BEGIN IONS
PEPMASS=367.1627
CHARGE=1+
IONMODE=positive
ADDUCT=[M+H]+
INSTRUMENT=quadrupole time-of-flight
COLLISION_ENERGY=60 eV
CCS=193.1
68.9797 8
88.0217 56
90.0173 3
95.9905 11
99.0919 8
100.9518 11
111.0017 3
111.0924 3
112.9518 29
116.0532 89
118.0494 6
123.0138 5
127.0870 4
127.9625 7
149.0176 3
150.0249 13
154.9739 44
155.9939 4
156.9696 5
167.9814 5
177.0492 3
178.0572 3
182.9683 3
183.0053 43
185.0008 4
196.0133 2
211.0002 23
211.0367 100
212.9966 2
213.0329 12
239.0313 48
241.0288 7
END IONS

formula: C17H26N4OS2
smiles: CCN(CC)c1nc2sc(C(=O)N3CCC(N(C)CC)C3)cc2s1
